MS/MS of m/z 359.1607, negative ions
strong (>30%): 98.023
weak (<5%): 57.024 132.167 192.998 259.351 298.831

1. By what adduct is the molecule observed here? [M-H]-
2. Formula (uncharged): C19H24N2O5
3. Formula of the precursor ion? C19H23N2O5-
4. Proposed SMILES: COc1ccc(CNC(=O)C2CC(=O)N(C3CCCC3)C2)cc1C(=O)O
5. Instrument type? Bruker timsTOF Pro 2
6. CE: 60 eV
7. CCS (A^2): 195.9
